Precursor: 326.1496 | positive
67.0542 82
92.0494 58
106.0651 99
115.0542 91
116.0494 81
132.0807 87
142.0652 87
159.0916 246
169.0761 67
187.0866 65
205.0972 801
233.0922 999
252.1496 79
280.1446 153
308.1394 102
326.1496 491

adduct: [M+H]+
candidate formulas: C18H19N3O3 (-1.0 ppm), C10H21ClFN7O2 (-1.9 ppm), C13H28ClN3S2 (+3.1 ppm); 19 CHNOPSFCl formulas within 5 ppm
formula: C18H19N3O3
fragments: 233.0922 C12H13N2O3+; 205.0972 C11H13N2O2+; 159.0916 C10H11N2+
groups: carboxylic acid; amide; benzene ring; pyridine; piperidine
smiles: O=C(O)c1cccc(N2CCCC(C(=O)Nc3ccccc3)C2)n1
instrument: Orbitrap ID-X
collision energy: stepped or merged NCE 20/30/60
